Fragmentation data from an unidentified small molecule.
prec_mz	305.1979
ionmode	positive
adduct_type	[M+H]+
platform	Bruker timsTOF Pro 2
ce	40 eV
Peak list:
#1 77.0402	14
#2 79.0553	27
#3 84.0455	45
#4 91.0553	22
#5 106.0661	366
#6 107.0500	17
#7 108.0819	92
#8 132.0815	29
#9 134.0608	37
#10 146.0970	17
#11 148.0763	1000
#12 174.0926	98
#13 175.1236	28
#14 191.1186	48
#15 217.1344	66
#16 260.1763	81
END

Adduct [M+H]+ -> M = 305.1979 - 1.0073 = 304.1906 Da
12 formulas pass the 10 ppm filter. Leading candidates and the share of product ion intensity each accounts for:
C16H24N4O2 +2.3 ppm, 99%
C11H25ClN8 +5.1 ppm, 70%
C9H21FN10O +7.4 ppm, 46%
C11H22F2N8 -9.6 ppm, 31%
C16H24N4O2 explains m/z 260.1763 as C15H22N3O+, a fragment for which C11H25ClN8 has no subformula.
Selected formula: C16H24N4O2 (error +2.3 ppm, RDBE 7).
Fragments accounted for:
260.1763 C15H22N3O+, loss of formamide (or NH3 + CO) (CH3NO)
217.1344 C13H17N2O+, loss of C3H8N2O
191.1186 C11H15N2O+, loss of C5H10N2O
174.0926 C11H12NO+, loss of C5H13N3O
148.0763 C9H10NO+, loss of C7H15N3O
134.0608 C8H8NO+, loss of C8H17N3O
108.0819 C7H10N+, loss of C9H15N3O2
106.0661 C7H8N+, loss of C9H17N3O2
84.0455 C4H6NO+, loss of C12H19N3O
The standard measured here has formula C16H24N4O2 and structure CC(N)CC(=O)Nc1cccc(CN2CCCC2C(N)=O)c1.
